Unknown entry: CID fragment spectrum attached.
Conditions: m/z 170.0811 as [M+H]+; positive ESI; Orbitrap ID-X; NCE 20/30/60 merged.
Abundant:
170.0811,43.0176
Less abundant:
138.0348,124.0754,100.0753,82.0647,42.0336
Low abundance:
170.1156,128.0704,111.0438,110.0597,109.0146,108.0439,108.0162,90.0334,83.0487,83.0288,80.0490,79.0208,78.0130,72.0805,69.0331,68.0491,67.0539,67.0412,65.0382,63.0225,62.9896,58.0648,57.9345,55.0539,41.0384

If [M+H]+ is correct, the neutral compound is 170.0811 - 1.0073 = 169.0738 Da.
Tolerance 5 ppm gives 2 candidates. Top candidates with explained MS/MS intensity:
C8H11NO3 -0.4 ppm, 88%
C6H13F2NS +0.9 ppm, 12%
The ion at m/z 43.0176 discriminates the candidates: C8H11NO3 gives C2H3O+, while C6H13F2NS offers no subformula.
Formula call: C8H11NO3 | -0.4 ppm | RDBE 4
MS2 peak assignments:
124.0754 C7H10NO+, loss of formic acid (or H2O + CO) (CH2O2)
110.0597 C6H8NO+, loss of C2H4O2
82.0647 C5H8N+, loss of C3H4O3
43.0176 C2H3O+, loss of C6H9NO2
The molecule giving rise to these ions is Cc1onc(C)c1C(C)C(=O)O (C8H11NO3).
